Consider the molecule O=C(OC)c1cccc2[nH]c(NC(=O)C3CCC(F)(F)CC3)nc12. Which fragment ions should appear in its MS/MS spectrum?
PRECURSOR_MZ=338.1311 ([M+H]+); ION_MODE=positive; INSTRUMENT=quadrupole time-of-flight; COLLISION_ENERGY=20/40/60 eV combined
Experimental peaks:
79.0545 / 6 | 99.0607 / 18 | 105.0451 / 24 | 132.0562 / 21 |
160.0512 / 100 | 286.0993 / 8 | 306.1062 / 93 | 338.1323 / 28
